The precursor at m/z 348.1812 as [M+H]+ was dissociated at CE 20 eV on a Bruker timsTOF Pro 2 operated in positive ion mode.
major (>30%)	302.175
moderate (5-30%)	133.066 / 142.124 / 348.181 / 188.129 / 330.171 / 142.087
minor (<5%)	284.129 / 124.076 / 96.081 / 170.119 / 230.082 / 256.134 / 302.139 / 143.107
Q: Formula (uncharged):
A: C19H25NO5
Q: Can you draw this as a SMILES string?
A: c1ccc2c(c1)OCCC2C(=O)NC1(C(=O)O)CC(OCC)C1(C)C
